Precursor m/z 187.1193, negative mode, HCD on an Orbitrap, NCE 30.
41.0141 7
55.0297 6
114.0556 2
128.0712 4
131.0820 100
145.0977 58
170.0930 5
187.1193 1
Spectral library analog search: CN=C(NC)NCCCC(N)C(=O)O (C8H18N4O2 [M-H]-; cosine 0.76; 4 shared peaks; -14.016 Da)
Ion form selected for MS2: [M-H]-
Which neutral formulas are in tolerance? C7H16N4O2 (-4.0 ppm)
MolecularFormula: C7H16N4O2
